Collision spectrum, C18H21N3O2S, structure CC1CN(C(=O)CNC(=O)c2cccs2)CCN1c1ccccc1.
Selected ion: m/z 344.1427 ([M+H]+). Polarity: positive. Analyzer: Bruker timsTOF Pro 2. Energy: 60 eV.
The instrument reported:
77.039:3[C6H5+] 82.995:5[C4H3S+] 103.054:3[C8H7+] 110.990:100[C5H3OS+] 118.066:8[C8H8N+] 120.081:26[C8H10N+] 134.097:3[C9H12N+]
CCS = 174.9
